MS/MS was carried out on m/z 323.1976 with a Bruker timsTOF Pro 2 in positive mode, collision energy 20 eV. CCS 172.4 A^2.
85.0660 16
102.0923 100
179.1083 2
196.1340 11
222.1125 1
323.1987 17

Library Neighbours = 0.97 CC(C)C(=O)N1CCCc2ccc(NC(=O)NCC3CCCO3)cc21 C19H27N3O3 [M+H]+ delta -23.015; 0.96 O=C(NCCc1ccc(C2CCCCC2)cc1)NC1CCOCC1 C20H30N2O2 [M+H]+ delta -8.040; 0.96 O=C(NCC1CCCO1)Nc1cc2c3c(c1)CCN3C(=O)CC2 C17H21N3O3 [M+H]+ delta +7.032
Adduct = [M+H]+
Neutral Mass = 322.1893
Candidate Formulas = C15H31FN2S2 (-2.9 ppm), C17H26N2O4 (+3.3 ppm), C15H23FN6O (-4.4 ppm), C13H28FN4O2P (-9.5 ppm); 24 CHNOPSFCl formulas within 10 ppm
Formula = C17H26N2O4
Fragments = 196.1340 C11H18NO2+; 102.0923 C5H12NO+; 85.0660 C5H9O+
Smiles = COc1ccc(CCCNC(=O)NCC2CCCO2)cc1OC
